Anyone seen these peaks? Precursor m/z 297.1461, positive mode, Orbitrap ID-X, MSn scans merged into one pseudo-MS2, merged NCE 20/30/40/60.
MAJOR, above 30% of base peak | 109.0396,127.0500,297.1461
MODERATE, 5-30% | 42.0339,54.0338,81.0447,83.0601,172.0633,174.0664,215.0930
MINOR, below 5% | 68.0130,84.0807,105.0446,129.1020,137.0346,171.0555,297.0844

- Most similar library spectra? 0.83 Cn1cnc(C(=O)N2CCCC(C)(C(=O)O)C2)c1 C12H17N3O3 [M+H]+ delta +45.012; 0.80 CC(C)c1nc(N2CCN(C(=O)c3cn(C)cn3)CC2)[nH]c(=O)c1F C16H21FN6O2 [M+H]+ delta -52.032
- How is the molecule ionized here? [M+H]+
- Molecular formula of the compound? C15H16N6O
- Which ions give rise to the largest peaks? 215.0930 C11H11N4O+; 109.0396 C5H5N2O+; 83.0601 C4H7N2+; 81.0447 C4H5N2+
- Detected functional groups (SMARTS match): amide; pyridine; imidazole; pyrazole
- Enter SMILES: Cc1cc(C)n(-c2ccc(NC(=O)c3cn(C)cn3)cn2)n1
